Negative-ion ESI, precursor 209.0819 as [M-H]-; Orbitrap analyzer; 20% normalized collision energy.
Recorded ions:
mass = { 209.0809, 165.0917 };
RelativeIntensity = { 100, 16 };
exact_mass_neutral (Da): 210.0892
Lost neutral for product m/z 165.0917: CO2
Proposed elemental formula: C11H14O4
In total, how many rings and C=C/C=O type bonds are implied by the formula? 5
Ontology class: Organic oxygen compounds > Organooxygen compounds > Carbonyl compounds
What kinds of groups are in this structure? ketone, phenol, benzene ring
Best-matching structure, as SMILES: c1(C(=O)CC(C)C)c(O)cc(O)cc1O
Best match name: phlorisovalerophenone
